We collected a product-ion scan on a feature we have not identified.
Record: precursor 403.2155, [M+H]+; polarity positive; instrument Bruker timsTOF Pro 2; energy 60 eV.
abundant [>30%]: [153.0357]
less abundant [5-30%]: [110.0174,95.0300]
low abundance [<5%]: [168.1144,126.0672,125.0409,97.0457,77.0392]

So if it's [M+H]+, the molecule itself is 403.2155 - 1.0073 = 402.2082 Da.
90 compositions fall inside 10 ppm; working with C21H27FN4O3 (+3.7 ppm; RDBE 10).
Assign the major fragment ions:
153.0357 C8H6FO2+, loss of C13H22N4O
95.0300 C6H4F+, loss of C15H24N4O3
Substructures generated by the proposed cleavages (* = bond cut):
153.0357 *C(=O)c1ccc(OC)cc1F
95.0300 *c1ccc(*)c(F)c1
Solution: 2-[1-(2-fluoro-4-methoxybenzoyl)piperidin-3-yl]-5-[methyl(propan-2-yl)amino]-2,3-dihydropyridazin-3-one (C21H27FN4O3), SMILES COc1ccc(C(=O)N2CCCC(n3ncc(N(C)C(C)C)cc3=O)C2)c(F)c1.
